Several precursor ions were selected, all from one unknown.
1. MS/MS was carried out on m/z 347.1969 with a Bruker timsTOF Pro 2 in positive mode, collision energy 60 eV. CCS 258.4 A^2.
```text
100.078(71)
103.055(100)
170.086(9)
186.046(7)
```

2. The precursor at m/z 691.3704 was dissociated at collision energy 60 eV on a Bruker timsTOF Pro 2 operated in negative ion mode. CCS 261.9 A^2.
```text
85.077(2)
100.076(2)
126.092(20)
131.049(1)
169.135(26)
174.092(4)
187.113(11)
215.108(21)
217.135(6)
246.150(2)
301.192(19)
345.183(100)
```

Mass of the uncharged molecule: 346.1896 from 347.1969 as [M+H]+; 346.1888 from 691.3704 as [2M-H]-.
- MolecularFormula: C19H26N2O4
- Interpreted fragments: from the [M+H]+ precursor, 103.055 C8H7+; 100.078 C5H10NO+
- Structure, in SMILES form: CC(C)(C)C(=O)N1CCN(C(=O)CCc2ccc(C(=O)O)cc2)CC1
- Name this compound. 4-{3-[4-(2,2-dimethylpropanoyl)piperazin-1-yl]-3-oxopropyl}benzoic acid
